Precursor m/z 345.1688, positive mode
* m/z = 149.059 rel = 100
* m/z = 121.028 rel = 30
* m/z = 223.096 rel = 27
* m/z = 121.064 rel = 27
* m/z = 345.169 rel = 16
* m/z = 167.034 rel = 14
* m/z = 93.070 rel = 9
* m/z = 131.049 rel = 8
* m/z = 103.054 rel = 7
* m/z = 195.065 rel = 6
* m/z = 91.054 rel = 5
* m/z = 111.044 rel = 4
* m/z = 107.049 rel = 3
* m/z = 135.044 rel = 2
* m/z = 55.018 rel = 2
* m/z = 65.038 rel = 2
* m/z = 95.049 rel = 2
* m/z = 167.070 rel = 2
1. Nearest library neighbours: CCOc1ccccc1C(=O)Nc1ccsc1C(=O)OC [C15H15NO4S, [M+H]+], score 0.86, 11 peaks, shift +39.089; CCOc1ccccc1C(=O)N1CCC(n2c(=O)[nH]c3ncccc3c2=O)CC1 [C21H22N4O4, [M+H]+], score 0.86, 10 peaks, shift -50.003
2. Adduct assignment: [M+H]+
3. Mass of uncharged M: 344.1624
4. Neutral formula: C20H24O5
5. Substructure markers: 135.044 = methylenedioxybenzyl or methoxybenzoyl
6. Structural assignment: c1ccc(C(=O)c2cc(OCC)c(OC)cc2OCC)c(OCC)c1
7. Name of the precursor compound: (2,5-diethoxy-4-methoxyphenyl)(2-ethoxyphenyl)methanone
8. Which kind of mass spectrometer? Orbitrap ID-X
9. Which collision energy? stepped or merged NCE 15/20/30/60
